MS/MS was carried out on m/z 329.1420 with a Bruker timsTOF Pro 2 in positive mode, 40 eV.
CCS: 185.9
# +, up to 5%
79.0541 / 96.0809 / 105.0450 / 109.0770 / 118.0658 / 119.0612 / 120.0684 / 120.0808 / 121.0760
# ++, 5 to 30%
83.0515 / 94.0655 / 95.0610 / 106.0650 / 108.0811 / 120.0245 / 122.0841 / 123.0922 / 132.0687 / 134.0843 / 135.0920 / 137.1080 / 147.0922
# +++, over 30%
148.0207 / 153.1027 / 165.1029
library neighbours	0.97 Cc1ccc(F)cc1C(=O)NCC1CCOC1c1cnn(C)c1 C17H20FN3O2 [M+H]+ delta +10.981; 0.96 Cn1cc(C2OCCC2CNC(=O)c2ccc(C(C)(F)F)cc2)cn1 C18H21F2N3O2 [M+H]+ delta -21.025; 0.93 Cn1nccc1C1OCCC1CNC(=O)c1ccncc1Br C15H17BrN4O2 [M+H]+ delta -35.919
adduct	[M+H]+
candidate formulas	C17H17FN4O2 (+3.6 ppm), C15H25N2O2PS (-8.3 ppm), C10H22F2N6S2 (+9.7 ppm); 50 CHNOPSFCl formulas within 10 ppm
formula	C17H17FN4O2
precursor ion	C17H18FN4O2+
smiles	c1nn(C)cc1C1OCCC1CNC(=O)c1ccc(F)c(C#N)c1
